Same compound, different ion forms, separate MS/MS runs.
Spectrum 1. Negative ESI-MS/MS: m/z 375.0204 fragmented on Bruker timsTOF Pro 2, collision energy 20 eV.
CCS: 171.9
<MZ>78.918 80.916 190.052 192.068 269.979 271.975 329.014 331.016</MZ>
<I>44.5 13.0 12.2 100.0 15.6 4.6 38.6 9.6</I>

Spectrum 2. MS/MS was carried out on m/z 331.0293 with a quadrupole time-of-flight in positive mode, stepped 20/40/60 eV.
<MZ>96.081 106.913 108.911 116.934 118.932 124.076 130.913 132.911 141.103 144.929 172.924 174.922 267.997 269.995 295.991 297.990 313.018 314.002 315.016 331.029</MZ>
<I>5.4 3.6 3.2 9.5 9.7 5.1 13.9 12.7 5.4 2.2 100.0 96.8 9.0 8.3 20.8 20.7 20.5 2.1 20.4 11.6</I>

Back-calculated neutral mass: 330.0222 from 375.0204 as [M+HCOO]-; 330.0220 from 331.0293 as [M+H]+.
Formula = C12H15BrN2O4
Fragments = from the [M+H]+ precursor, 313.018 C12H14BrN2O3+; 295.991 C12H11BrNO3+; 267.997 C11H11BrNO2+; 172.924 C5H2BrO2+; 116.934 C3H2Br+
Smiles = NC(=O)CC1(O)CCCN(C(=O)c2ccoc2Br)C1
